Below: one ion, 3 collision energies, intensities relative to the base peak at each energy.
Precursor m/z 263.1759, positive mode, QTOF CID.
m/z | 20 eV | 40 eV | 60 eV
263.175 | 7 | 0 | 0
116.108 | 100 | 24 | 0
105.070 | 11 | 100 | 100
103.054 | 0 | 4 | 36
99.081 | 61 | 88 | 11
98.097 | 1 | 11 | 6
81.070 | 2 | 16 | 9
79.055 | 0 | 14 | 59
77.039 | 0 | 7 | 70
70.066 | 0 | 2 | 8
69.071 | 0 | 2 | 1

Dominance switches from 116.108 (C6H14NO+) to 105.070 (C8H9+) across the collision energy range.
{"adduct": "[M+H]+", "formula": "C15H22N2O2", "smiles": "Cc1ccc(CNC(=O)NC(C)C2CCCO2)cc1"}
